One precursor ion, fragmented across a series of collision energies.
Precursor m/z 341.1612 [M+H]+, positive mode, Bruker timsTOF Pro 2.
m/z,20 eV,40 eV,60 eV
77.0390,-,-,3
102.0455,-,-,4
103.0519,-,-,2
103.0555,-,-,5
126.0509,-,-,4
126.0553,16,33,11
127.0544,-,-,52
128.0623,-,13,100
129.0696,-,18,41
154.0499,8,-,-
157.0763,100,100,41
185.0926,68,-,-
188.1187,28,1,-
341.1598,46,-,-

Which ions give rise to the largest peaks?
188.1187 C11H14N3+, 185.0926 C8H13N2O3+, 157.0763 C10H9N2+, 126.0553 C6H8NO2+
What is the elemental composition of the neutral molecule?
C18H20N4O3
Predicted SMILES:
CC(C(=O)N(C)Cc1cc(-c2ccccc2)[nH]n1)N1C(=O)CCC1=O
